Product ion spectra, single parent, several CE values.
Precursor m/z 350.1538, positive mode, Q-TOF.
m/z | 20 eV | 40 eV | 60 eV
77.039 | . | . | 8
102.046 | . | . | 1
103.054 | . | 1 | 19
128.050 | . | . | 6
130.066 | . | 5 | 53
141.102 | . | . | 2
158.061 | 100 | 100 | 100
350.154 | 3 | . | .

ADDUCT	[M+H]+
FORMULA	C17H23N3O3S
SMILES	c1cccc2c1c(C(=O)N1CCCCC1CNS(C)(=O)=O)cn2C
